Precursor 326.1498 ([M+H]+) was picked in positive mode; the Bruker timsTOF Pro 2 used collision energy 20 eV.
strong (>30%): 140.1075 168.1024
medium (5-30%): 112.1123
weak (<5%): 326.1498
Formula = C18H19N3O3
Precursor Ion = C18H20N3O3+
Fragments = 140.1075 C8H14NO+, 112.1123 C7H14N+
Smiles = O=C1CCCCCCN1Cc1nc(-c2cc3ccccc3o2)no1
